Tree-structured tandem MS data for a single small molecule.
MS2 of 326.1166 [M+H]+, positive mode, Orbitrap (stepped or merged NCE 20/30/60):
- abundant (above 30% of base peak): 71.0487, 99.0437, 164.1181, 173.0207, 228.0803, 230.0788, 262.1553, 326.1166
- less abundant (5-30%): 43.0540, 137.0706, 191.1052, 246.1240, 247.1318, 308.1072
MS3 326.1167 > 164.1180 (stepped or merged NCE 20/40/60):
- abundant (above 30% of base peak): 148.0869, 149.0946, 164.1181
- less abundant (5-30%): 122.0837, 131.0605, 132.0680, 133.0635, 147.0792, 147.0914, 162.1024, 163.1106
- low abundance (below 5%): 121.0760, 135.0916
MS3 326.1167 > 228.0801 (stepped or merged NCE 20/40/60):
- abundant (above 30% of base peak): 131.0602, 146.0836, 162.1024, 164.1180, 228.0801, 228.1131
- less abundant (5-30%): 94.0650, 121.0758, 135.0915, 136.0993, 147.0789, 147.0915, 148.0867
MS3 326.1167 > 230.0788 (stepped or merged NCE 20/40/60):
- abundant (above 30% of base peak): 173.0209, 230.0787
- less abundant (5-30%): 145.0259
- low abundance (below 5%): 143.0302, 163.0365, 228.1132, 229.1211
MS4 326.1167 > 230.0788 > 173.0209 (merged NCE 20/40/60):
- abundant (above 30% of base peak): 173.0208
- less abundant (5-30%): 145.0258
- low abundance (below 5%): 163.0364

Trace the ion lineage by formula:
C14H20N3O4S+ -(C5H6O4S)-> C9H14N3+
C14H20N3O4S+ -(C5H6O2)-> C9H14N3O2S+
{"formula": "C14H19N3O4S", "smiles": "c12cc(NC(=O)C3CCOC3)c(C)cc1N(C)S(=O)(=O)N2C"}
